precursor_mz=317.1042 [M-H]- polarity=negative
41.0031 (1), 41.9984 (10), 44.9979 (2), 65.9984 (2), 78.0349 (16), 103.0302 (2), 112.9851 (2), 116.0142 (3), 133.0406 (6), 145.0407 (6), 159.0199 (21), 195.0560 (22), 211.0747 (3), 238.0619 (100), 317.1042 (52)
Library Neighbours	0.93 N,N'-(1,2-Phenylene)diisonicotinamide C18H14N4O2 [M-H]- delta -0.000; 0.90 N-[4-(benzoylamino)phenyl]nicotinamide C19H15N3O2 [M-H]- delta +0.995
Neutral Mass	318.1117
Formula	C18H14N4O2
Diagnostic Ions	41.9984 = cyanate
Smiles	c1(C(=O)Nc2ccccc2NC(=O)c2cccnc2)cccnc1
Instrument	Orbitrap ID-X, MSn scans merged into one pseudo-MS2
Collision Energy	stepped or merged NCE 20/40/45/60
